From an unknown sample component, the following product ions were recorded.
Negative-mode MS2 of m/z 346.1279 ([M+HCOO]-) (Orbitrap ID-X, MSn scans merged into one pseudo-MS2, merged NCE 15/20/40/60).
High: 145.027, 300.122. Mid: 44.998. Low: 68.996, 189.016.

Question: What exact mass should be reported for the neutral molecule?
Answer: 301.1290
Question: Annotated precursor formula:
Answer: C16H19F3NO4-
Question: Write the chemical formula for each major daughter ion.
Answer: 300.122 C15H17F3NO2-, 145.027 C7H4F3-
Question: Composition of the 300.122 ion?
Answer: C15H17F3NO2-
Question: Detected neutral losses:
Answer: CH2O2 (formic acid from the adduct) to 300.122
Question: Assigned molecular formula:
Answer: C15H18F3NO2
Question: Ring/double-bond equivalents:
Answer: 6
Question: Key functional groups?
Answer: amide, benzene ring, trifluoromethyl
Question: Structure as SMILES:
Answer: CC1(CNC(=O)c2cccc(C(F)(F)F)c2)CCOCC1
